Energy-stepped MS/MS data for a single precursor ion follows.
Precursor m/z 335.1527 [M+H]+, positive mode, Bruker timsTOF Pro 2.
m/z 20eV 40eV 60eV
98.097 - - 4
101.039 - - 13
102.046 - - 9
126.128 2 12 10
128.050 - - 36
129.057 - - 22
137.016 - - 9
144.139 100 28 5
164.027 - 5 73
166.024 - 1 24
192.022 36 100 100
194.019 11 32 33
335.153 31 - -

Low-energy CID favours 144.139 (C8H18NO+), whereas high-energy CID favours 192.022 (C10H7ClNO+).
Formula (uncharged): C18H23ClN2O2
Structure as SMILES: CCC1(CO)CCCN(C(=O)c2c(C)[nH]c3ccc(Cl)cc23)C1
